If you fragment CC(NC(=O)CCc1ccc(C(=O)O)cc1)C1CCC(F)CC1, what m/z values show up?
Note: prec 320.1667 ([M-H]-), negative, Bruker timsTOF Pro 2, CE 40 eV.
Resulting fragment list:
174.0922|1.00; 131.0510|0.45; 213.1273|0.23
256.1667|0.17; 148.0770|0.15; 256.1752|0.13
320.1620|0.02
Collision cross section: 182.5
